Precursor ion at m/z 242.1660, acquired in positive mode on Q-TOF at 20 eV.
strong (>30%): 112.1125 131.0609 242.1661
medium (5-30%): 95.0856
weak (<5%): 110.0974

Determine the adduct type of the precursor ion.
[M+H]+
MolecularFormula:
C15H19N3
Fragment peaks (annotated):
131.0609 C8H7N2+, 112.1125 C7H14N+, 95.0856 C7H11+
What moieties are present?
tertiary amine, benzene ring, pyrrolidine, pyrazole
Elucidated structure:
c1ccc2c(CN3CCCC3C3CC3)n[nH]c2c1
What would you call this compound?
3-[(2-cyclopropylpyrrolidin-1-yl)methyl]-1H-indazole
